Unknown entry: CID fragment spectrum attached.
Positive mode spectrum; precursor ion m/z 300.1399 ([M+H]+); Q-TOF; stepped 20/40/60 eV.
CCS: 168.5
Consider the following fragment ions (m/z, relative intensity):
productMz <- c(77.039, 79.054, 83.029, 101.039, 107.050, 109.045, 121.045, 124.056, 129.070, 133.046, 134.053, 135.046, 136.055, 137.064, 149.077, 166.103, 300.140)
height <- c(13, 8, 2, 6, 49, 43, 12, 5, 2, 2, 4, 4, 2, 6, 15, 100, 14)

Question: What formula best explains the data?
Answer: C18H18FNO2
Question: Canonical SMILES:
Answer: O=C(Cc1ccccc1O)NCC1(c2ccc(F)cc2)CC1
